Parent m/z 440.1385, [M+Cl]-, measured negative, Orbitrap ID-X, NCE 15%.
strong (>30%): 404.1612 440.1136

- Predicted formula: C23H23N3O4
- Peak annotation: 404.1612 C23H22N3O4-
- Ring/double-bond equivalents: 14
- Best-matching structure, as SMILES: CC(C)CN1C(=O)CCc2cc(NC(=O)CN3C(=O)c4ccccc4C3=O)ccc21
